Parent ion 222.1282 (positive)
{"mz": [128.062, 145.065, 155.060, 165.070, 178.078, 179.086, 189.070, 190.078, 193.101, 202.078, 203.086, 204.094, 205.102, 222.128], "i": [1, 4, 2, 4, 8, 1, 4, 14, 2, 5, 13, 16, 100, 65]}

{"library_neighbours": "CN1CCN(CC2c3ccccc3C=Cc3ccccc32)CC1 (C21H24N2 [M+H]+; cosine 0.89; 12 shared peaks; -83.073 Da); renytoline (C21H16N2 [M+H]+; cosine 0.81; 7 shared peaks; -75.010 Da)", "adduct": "[M+H]+", "formula": "C16H15N", "neutral_losses": "H3N (ammonia) to 205.102", "class": "Dibenzocycloheptenes", "smiles": "CC12NC(Cc3ccccc31)c1ccccc12", "instrument": "Orbitrap ID-X", "collision_energy": "merged NCE 20/30/60"}
